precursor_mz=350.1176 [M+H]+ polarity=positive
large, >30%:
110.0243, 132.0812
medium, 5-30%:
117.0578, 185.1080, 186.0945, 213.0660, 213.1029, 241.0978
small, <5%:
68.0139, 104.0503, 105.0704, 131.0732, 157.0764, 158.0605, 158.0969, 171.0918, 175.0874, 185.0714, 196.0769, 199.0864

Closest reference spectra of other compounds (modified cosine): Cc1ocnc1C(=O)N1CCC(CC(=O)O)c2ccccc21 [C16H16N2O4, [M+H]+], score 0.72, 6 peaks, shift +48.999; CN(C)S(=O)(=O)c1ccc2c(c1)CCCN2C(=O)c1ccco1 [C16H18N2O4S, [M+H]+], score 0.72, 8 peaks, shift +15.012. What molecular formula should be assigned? C16H19N3O4S. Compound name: N,N-dimethyl-1-(5-methyl-1,3-oxazole-4-carbonyl)-1,2,3,4-tetrahydroquinoline-7-sulfonamide. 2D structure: Cc1ocnc1C(=O)N1CCCc2ccc(S(=O)(=O)N(C)C)cc21. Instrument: Bruker timsTOF Pro 2. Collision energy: 40 eV. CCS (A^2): 176.1.
